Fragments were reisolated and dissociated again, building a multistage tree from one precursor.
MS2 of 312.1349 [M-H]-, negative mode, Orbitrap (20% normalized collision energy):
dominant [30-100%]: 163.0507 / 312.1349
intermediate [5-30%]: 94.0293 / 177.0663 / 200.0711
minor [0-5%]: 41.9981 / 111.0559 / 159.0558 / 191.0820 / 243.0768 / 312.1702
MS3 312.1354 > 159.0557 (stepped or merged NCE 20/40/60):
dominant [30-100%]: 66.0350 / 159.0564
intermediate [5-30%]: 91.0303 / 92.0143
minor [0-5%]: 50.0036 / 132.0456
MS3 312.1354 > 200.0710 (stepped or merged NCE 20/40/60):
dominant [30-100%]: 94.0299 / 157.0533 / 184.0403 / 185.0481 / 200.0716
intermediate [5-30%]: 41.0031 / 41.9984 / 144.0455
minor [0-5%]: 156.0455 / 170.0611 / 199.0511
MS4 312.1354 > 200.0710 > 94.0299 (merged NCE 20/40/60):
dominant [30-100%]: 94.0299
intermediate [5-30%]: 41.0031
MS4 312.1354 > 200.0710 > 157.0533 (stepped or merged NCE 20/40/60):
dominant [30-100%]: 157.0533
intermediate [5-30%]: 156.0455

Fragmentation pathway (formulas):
C17H18N3O3- -(C8H11NO2)-> C9H7N2O-
C17H18N3O3- -(C5H8N2O)-> C12H10NO2- -(C7H6O)-> C5H4NO-
C17H18N3O3- -(C5H8N2O)-> C12H10NO2- -(C2H3O)-> C10H7NO-
Give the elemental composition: C17H19N3O3. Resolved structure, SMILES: COc1cccc(N2CCN(C(=O)c3cccc(=O)[nH]3)CC2)c1. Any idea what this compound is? 6-[4-(3-methoxyphenyl)piperazine-1-carbonyl]-1,2-dihydropyridin-2-one.
